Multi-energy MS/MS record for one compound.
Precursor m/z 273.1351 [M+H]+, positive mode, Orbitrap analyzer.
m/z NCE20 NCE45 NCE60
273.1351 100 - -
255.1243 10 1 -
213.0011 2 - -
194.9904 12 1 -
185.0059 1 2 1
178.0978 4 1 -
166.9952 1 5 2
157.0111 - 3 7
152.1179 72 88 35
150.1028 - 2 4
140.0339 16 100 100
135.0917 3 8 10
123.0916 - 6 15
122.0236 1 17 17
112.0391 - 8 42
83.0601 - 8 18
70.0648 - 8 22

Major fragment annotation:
255.1243 C14H15N4O+, 152.1179 C8H14N3+, 135.0917 C8H11N2+, 123.0916 C7H11N2+, 122.0236 C6H4NO2+, 83.0601 C4H7N2+, 70.0648 C4H8N+
Formula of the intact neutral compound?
C14H16N4O2
Suggested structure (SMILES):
O=C(c1ccc[nH]c1=O)N1CCCC(c2ccn[nH]2)C1
Putative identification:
3-[3-(1H-pyrazol-5-yl)piperidine-1-carbonyl]pyridin-2-ol
